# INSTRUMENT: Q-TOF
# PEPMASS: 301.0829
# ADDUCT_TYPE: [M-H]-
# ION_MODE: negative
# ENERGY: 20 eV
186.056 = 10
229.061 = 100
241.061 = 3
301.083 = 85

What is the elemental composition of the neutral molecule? C15H14N2O5
Major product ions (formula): 241.061 C13H9N2O3-; 229.061 C12H9N2O3-; 186.056 C11H8NO2-
Give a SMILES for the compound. O=C(O)CCNC(=O)c1ccc(NC(=O)c2ccco2)cc1
